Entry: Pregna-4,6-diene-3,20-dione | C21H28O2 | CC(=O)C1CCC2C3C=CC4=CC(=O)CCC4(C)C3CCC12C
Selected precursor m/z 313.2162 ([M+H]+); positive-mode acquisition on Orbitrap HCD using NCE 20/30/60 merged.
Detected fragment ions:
mz 43.0177 intensity 0.582 | mz 83.0487 intensity 0.152 | mz 85.0646 intensity 0.213 | mz 91.0538 intensity 0.211 | mz 93.0694 intensity 0.198 | mz 95.0852 intensity 0.194 | mz 97.0646 intensity 0.235 | mz 105.0694 intensity 0.268 | mz 131.0852 intensity 0.192 | mz 143.0852 intensity 0.160
mz 159.1168 intensity 0.180 | mz 173.0963 intensity 0.176 | mz 211.1482 intensity 0.168 | mz 253.1955 intensity 0.175 | mz 295.2067 intensity 0.707 | mz 313.2170 intensity 1.000
